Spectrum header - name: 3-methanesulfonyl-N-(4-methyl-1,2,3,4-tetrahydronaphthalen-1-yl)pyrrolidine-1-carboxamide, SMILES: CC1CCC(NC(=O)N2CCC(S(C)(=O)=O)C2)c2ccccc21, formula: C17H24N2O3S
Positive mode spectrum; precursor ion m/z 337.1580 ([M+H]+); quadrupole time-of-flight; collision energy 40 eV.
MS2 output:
81.001 21 CH5O2S+
91.054 43 C7H7+
96.045 24 C5H6NO+
105.070 54 C8H9+
115.055 21 C9H7+
117.070 192 C9H9+
130.078 52 C10H10+
133.032 63 C5H9O2S+
143.086 32 C11H11+
145.102 999 C11H13+
150.059 105 C5H12NO2S+
176.038 349 C6H10NO3S+
